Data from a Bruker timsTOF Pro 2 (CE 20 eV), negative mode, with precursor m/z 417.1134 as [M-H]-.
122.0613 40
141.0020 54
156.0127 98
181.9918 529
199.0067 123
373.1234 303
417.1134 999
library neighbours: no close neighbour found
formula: C20H22N2O6S
fragments: 373.1234 C19H21N2O4S-, 199.0067 C8H7O4S-, 181.9918 C7H4NO3S-
smiles: COC(=O)c1ccccc1S(=O)(=O)N1CCC(C(=O)Nc2cccc(O)c2)CC1
